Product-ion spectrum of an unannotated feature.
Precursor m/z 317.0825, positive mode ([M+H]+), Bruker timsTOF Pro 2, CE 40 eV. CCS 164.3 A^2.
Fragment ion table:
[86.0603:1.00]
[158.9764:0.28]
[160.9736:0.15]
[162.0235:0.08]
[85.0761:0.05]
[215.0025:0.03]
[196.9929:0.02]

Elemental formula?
C14H18Cl2N2O2
Putative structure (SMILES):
O=C(N)CCCNC(=O)CCCc1ccc(Cl)c(Cl)c1
Known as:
4-[4-(3,4-dichlorophenyl)butanamido]butanamide
